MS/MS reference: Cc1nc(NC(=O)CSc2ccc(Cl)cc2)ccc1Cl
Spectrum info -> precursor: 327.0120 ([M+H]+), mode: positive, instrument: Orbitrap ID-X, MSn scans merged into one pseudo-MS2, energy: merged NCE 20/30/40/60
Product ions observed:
strong (>30%): 98.9996 143.0371 [C6H8ClN2+] 183.0320 [C8H8ClN2O+] 327.0119 [C14H13Cl2N2OS+]
medium (5-30%): 44.9794 [CHS+] 144.0211 155.0370 [C7H8ClN2+] 156.9872 [C7H6ClS+]
